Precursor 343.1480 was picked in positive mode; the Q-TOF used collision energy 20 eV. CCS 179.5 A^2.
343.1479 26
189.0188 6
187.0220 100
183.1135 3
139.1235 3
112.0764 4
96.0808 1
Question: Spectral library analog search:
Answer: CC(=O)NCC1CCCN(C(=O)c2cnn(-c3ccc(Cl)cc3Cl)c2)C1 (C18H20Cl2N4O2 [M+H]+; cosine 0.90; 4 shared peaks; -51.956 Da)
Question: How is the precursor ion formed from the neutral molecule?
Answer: [M+H]+
Question: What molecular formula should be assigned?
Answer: C19H22N2O2S
Question: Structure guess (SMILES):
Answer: CCNC(=O)C1CCN(C(=O)c2sccc2-c2ccccc2)CC1
